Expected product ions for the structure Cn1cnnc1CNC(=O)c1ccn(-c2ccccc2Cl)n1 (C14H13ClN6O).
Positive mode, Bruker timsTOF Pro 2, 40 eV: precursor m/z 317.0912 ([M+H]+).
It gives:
m/z 96.0564   6 (C4H6N3+), 142.0533   12 (C9H6N2+), 205.0169   100 (C10H6ClN2O+).
CCS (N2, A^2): 177.7
